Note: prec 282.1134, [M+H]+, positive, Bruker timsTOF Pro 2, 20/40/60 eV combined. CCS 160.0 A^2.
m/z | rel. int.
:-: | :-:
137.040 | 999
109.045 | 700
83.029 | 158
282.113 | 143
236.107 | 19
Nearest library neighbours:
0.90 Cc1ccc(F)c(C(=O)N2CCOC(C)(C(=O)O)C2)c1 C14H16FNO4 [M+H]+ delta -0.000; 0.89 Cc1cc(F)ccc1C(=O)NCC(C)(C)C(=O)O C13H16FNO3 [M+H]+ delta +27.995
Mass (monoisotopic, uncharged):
281.1063
Which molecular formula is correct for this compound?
C14H16FNO4
Identify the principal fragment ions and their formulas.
137.040 C8H6FO+, 109.045 C7H6F+
Structure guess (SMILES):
C1N(C(=O)c2cccc(F)c2C)CCC1(OC)C(=O)O
